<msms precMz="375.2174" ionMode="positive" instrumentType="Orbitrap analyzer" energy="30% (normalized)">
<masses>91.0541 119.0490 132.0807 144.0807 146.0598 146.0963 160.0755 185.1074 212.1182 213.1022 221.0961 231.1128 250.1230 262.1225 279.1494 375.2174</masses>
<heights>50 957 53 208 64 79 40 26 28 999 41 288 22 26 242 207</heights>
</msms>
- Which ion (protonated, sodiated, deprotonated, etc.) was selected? [M+H]+
- m/z 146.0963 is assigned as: C10H12N+
- Signature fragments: 91.0541 = benzyl/tropylium
- Deduce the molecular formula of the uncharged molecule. C23H26N4O
- Structure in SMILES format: Cc1cc(C)n(Cc2cccc(C(=O)N3CC(N)C(c4ccccc4)C3)c2)n1
